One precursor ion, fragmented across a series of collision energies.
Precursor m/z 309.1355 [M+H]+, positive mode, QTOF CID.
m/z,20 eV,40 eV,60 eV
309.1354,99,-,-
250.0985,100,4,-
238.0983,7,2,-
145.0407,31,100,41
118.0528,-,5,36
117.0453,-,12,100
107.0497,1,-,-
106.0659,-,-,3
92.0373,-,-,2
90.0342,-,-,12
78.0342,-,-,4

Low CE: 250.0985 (C15H12N3O+) most intense. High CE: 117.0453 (C7H5N2+) most intense.
FORMULA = C17H16N4O2
SMILES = N(Cc1ccc(NC(=O)c2ccc3nccn3c2)cc1)C(C)=O
